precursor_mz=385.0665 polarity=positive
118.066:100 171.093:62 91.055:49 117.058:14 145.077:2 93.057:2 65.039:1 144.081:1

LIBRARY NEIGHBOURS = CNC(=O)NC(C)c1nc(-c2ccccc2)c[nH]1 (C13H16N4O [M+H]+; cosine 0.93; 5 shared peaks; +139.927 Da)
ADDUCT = [M+H]+
FORMULA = C18H17BrN4O
FRAGMENTS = 171.093 C11H11N2+
SMILES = CC(NC(=O)Nc1ccc(Br)cc1)c1nc(-c2ccccc2)c[nH]1
INSTRUMENT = Bruker timsTOF Pro 2
COLLISION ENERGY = 60 eV
CCS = 190.4
